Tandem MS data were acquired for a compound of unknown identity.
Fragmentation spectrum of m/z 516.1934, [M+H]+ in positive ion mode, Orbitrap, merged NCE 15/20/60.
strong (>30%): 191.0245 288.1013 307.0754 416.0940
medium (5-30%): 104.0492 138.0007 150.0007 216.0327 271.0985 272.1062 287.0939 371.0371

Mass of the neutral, [M+H]+ basis: 516.1934 - 1.0073 = 515.1861 Da
185 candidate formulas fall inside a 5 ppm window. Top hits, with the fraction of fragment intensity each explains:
C22H26FN9O3S -0.4 ppm, 95%
C22H32ClFN5O4P -0.6 ppm, 87%
C24H30ClN7O2S -1.7 ppm, 95%
Fragment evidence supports C24H30ClN7O2S and C22H26FN9O3S equally; accepted formula C24H30ClN7O2S at -1.7 ppm with RDBE 13.
Observed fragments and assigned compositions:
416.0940 C19H19ClN5O2S+, loss of C5H12N2
371.0371 C17H12ClN4O2S+, loss of C7H19N3
288.1013 C14H15ClN5+, loss of C10H16N2O2S
138.0007 C6H4NOS+, loss of C18H27ClN6O
104.0492 C7H6N+, loss of C17H25ClN6O2S
Fragment-to-structure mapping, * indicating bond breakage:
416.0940 *Cc1ccc(Nc2ncc(Cl)c(Nc3ccccc3S(=O)(=O)N(C)C)n2)cc1
371.0371 *Cc1ccc(Nc2ncc(Cl)c(Nc3ccccc3S(*)(=O)=O)n2)cc1
104.0492 *Cc1ccc(N*)cc1
Annotated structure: Dubermatinib (C24H30ClN7O2S), c1cccc(Nc2nc(Nc3ccc(CN4CCN(C)CC4)cc3)ncc2Cl)c1S(=O)(=O)N(C)C
